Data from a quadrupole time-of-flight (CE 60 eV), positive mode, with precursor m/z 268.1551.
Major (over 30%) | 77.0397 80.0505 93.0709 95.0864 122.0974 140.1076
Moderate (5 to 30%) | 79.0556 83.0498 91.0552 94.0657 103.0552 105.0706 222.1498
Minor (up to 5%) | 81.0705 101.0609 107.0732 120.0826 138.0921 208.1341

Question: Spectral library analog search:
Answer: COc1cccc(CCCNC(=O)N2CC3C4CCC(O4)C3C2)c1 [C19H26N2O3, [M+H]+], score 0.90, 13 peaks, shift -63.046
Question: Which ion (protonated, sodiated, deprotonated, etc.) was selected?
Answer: [M+H]+
Question: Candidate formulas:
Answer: C15H17N5 (-2.1 ppm), C14H21NO4 (+2.9 ppm), C9H22ClN5O2 (+6.1 ppm), C15H22FNS (+8.0 ppm); 13 CHNOPSFCl formulas within 10 ppm
Question: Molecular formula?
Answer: C14H21NO4
Question: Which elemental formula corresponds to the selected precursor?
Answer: C14H22NO4+
Question: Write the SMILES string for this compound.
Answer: O=C(O)CCCCC(=O)N1CC2C3CCC(O3)C2C1
